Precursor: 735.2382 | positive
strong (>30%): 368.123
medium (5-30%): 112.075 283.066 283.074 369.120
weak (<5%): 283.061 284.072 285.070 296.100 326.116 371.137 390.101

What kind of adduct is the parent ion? [2M+H]+. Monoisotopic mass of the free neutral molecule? 367.1144. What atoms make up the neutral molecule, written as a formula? C17H16F3N3O3. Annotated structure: CN1CCN(C(=O)c2cc3ccc(C(F)(F)F)cc3[nH]c2=O)CCC1=O. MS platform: Bruker timsTOF Pro 2. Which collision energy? 20/40/60 eV combined.
